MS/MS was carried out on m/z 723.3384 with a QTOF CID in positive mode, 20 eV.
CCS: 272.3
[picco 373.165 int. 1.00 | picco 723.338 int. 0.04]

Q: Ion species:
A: [2M+Na]+
Q: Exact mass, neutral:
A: 350.1743
Q: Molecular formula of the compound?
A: C20H22N4O2
Q: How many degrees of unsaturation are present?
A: 12
